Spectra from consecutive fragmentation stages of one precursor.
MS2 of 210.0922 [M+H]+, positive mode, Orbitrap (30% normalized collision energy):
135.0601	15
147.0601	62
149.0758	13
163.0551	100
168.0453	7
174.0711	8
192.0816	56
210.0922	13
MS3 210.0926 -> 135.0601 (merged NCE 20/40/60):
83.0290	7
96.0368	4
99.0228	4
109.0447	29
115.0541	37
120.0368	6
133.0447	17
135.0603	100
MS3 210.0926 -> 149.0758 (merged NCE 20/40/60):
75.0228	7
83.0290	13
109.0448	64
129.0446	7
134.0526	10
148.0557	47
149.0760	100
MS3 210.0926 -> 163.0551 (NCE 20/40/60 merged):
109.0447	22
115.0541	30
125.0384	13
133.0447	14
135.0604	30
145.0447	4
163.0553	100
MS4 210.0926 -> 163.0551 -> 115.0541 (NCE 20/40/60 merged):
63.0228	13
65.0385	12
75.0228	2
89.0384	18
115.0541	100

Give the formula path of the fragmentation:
C11H13FNO2+ -(C2H5NO2)-> C9H8F+
C11H13FNO2+ -(CH3NO2)-> C10H10F+
C11H13FNO2+ -(CH5NO)-> C10H8FO+ -(CHFO)-> C9H7+
formula	C11H12FNO2
smiles	O=C(O)C1CNCC1c1cccc(F)c1
